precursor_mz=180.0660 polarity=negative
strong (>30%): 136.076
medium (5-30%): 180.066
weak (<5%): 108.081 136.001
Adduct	[M-H]-
Neutral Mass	181.0739
Formula	C9H11NO3
Precursor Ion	C9H10NO3-
Neutral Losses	CO2 (carbon dioxide) to 136.076
Groups	carboxylic acid; pyridine
Smiles	[nH]1c(C(C)C)cc(C(=O)O)cc1=O
Instrument	Orbitrap ID-X
Collision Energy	NCE 20
